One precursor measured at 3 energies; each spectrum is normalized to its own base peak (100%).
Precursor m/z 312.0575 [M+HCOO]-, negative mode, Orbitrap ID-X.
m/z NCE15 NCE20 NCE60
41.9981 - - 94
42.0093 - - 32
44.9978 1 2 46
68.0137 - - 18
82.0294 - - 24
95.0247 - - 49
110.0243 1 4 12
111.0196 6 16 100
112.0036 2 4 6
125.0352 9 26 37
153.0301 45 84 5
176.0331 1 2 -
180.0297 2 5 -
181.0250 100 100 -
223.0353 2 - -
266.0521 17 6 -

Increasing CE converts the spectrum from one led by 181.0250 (C7H5N2O4-) to one led by 111.0196 (C4H3N2O2-).
1. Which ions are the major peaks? 266.0521 C9H8N5O5-, 181.0250 C7H5N2O4-, 153.0301 C6H5N2O3-, 125.0352 C5H5N2O2-, 111.0196 C4H3N2O2-, 95.0247 C4H3N2O-, 42.0093 N3-, 41.9981 CNO-
2. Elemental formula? C9H9N5O5
3. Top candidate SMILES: [N-]=[N+]=NC1(CO)OC2C(Oc3nc(=O)ccn32)C1O
